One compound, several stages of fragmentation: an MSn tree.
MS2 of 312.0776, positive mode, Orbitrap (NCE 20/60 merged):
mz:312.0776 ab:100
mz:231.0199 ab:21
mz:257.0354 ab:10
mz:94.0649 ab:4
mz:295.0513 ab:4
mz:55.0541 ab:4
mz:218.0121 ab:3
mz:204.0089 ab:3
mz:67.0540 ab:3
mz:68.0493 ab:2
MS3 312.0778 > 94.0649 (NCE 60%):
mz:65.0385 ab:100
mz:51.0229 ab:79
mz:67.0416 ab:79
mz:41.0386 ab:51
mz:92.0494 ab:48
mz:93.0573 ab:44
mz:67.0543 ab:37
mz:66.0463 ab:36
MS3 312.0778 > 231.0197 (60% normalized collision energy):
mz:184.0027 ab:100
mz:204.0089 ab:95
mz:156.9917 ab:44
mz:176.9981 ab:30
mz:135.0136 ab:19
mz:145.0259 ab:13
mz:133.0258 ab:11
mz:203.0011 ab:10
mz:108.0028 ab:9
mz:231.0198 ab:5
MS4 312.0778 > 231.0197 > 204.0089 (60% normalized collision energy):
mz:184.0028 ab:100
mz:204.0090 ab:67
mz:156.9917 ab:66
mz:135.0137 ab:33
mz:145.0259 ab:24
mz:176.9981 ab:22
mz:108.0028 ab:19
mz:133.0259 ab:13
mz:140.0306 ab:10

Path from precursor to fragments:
C14H13F3N3S+ -(C8H5F3N2S)-> C6H8N+
C14H13F3N3S+ -(C5H7N)-> C9H6F3N2S+ -(CHN)-> C8H5F3NS+
Adduct	[M+H]+
Formula	C14H12F3N3S
Smiles	N#CC1CCN(c2nc3ccc(C(F)(F)F)cc3s2)CC1
Name	1-(6-(Trifluoromethyl)benzo[d]thiazol-2-yl)piperidine-4-carbonitrile
